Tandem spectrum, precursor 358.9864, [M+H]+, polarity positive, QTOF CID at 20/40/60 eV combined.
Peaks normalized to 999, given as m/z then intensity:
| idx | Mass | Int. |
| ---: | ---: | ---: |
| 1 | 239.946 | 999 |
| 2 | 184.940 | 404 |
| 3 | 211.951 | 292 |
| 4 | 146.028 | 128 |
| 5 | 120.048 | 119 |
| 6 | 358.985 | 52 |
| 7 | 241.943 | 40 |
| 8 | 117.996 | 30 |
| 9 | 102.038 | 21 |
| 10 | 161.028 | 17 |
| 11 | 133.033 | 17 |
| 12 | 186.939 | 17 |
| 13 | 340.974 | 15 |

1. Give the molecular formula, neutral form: C13H12BrFN2O2S
2. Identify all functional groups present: amide; benzene ring; indole; aryl fluoride; aryl bromide
3. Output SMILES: c12cc(Br)cc(F)c1cc(C(=O)N1CCS(=O)CC1)[nH]2
